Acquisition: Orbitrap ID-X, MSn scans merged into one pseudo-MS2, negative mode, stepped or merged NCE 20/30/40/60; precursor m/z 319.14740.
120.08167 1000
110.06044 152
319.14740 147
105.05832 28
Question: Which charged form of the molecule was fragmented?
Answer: [M-H]-
Question: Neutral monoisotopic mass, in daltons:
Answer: 320.1558
Question: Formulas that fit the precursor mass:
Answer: C10H21FN8OS (+1.2 ppm), C8H23F2N6O3P (+3.0 ppm), C17H24N2O2S (-3.7 ppm), C14H26Cl2N4 (+3.8 ppm), C11H23F3N2O5 (-3.8 ppm); 17 CHNOPSFCl formulas within 5 ppm
Question: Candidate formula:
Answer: C17H24N2O2S
Question: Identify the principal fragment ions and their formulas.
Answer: 120.08167 C8H10N-, 110.06044 C6H8NO-
Question: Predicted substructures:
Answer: ester, aniline nitrogen, benzene ring, piperidine
Question: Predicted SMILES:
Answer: CCOC(=O)C1CCCN(C(=S)Nc2cc(C)cc(C)c2)C1
